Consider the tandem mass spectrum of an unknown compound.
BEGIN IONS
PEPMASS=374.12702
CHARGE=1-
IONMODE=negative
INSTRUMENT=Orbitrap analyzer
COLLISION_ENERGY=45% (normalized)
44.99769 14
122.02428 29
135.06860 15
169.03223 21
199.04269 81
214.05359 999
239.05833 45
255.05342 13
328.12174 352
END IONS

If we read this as [M+HCOO]-, the neutral should be 374.12702 - 44.9982 = 329.1288 Da.
Got 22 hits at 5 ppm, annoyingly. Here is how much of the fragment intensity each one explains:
C16H16FN5O2 0.0 ppm, 100%
C17H20N3O2P -1.5 ppm, 99%
C15H23NO5S -2.7 ppm, 100%
C13H17F2N5O3 -3.4 ppm, 100%
Fragments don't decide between C15H23NO5S and C16H16FN5O2 here. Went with C15H23NO5S (-2.7 ppm, RDBE 5).
How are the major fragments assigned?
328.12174 C15H22NO5S-, loss of formic acid from the adduct (CH2O2)
214.05359 C9H12NO3S-, loss of C7H12O4
199.04269 C9H11O3S-, loss of C7H13NO4
Identified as C1COCCC1(O)CNS(=O)(=O)c1cc(C)c(C)cc1OC (molecular formula C15H23NO5S).
